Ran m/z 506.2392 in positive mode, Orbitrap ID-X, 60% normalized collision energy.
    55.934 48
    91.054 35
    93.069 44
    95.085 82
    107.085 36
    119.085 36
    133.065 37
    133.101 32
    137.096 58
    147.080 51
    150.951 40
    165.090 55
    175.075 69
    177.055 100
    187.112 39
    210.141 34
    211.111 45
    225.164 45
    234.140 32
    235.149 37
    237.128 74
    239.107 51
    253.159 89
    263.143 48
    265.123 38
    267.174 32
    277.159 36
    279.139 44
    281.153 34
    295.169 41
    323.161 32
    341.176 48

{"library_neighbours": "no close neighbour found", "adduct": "[M+NH4]+", "formula": "C26H32O9", "precursor_ion": "C26H36NO9+", "rdbe": "11", "class": "Steroid lactones", "groups": "ester, lactone, ketone, alcohol, methoxy", "smiles": "C=C1CC2(O)C3(C)CCC(=O)C(C)(C)C3=C(O)C(=O)C2(C)C2C(=O)OC(C)(C(=O)OC)C(=O)C12C", "name": "Terretonin"}
